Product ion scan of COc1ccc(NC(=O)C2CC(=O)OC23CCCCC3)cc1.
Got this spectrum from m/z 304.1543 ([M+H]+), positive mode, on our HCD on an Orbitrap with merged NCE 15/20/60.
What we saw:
286.144 100 "C17H20NO3+"; 124.075 96 "C7H10NO+"; 122.059 57 "C7H8NO+"; 304.153 42 "C17H22NO4+"
163.075 38 "C10H11O2+"; 93.069 34 "C7H9+"; 79.054 30 "C6H7+"; 137.096 26 "C9H13O+"
91.054 26 "C7H7+"; 135.080 24 "C9H11O+"; 67.054 18 "C5H7+"; 107.085 17 "C8H11+"
